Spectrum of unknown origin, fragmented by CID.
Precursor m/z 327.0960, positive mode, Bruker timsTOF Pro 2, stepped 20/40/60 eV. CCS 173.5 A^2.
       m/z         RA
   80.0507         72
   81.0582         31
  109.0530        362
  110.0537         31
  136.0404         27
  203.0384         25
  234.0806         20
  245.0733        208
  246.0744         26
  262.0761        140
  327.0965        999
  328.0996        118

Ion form [M+H]+; neutral M computed as 327.0960 - 1.0073 = 326.0887.
81 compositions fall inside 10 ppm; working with C15H13F3N2O3 (+2.7 ppm; RDBE 9).
Top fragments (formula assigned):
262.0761 C13H11FN2O3+, loss of C2H3F2
81.0582 C5H7N+, loss of C10H7F3NO3
Annotation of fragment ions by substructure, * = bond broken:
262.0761 *Oc1cc(F)ccc1NC(=O)c1ccc(=O)n(C)c1
Solution: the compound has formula C15H13F3N2O3 and SMILES Cn1cc(C(=O)Nc2ccc(F)cc2OCC(F)F)ccc1=O.
